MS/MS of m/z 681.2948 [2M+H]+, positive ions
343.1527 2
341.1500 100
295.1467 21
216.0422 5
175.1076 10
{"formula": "C16H21FN2O5", "fragments": "175.1076 C7H15N2O3+", "smiles": "COc1ccc(CC(=O)N2CC(O)C(N(C)CC(=O)O)C2)cc1F", "name": "2-{[(4R)-1-[2-(3-fluoro-4-methoxyphenyl)acetyl]-4-hydroxypyrrolidin-3-yl](methyl)amino}acetic acid", "instrument": "Bruker timsTOF Pro 2", "collision_energy": "40 eV", "ccs": "286.6"}
